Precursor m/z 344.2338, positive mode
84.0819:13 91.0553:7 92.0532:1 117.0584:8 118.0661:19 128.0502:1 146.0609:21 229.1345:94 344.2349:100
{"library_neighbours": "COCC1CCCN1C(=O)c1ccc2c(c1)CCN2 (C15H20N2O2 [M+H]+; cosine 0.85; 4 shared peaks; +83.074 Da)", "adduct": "[M+H]+", "formula": "C20H29N3O2", "precursor_ion": "C20H30N3O2+", "fragments": "229.1345 C14H17N2O+, 146.0609 C9H8NO+, 118.0661 C8H8N+", "smiles": "CC1CN(CC2CCCN2C(=O)C2CC2c2cccnc2)CC(C)O1", "instrument": "Bruker timsTOF Pro 2", "collision_energy": "20/40/60 eV combined", "ccs": "192.0"}
